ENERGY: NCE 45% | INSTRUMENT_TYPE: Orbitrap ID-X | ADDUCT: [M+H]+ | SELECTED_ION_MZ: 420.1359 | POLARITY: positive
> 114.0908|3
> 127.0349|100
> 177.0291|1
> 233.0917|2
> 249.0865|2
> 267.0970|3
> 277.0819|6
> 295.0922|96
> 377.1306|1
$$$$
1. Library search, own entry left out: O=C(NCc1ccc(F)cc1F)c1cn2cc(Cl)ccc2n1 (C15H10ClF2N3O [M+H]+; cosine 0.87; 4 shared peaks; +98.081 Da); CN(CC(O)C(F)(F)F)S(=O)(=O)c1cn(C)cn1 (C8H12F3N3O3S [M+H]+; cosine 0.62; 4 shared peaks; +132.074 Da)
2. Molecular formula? C20H19F2N3O5
3. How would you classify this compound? Pyridinecarboxylic acids and derivatives
4. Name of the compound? Dolutegravir
5. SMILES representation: CC1CCOC2Cn3cc(C(=O)NCc4ccc(F)cc4F)c(=O)c(O)c3C(=O)N12
